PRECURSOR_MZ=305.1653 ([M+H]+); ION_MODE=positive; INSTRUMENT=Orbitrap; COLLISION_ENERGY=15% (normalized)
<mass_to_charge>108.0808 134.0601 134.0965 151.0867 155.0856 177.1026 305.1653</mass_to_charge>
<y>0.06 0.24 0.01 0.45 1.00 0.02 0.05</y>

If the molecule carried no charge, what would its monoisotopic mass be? 304.1576
Which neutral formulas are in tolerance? C20H20N2O (+1.5 ppm), C12H21F5N2O (+2.0 ppm), C10H18F2N8O (+2.8 ppm), C19H25ClO (-4.5 ppm); 13 CHNOPSFCl formulas within 5 ppm
What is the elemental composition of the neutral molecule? C20H20N2O
What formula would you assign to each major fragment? 155.0856 C12H11+, 151.0867 C8H11N2O+, 134.0601 C8H8NO+, 108.0808 C7H10N+
Precursor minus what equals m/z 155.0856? C8H10N2O
Predicted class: Benzenoids / Naphthalenes
Annotation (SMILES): Cc1ccc(N)cc1C(=O)NC(C)c1cccc2ccccc12
